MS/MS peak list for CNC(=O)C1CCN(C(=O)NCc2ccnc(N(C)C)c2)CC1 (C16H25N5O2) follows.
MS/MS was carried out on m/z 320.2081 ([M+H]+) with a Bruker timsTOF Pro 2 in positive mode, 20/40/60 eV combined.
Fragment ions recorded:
320.2090 [95](C16H26N5O2+) 178.0983 [100](C9H12N3O+) 163.0746 [9] 136.0998 [12](C8H12N2+) 134.0478 [9] 112.0763 [24](C6H10NO+)
Collision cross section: 171.9
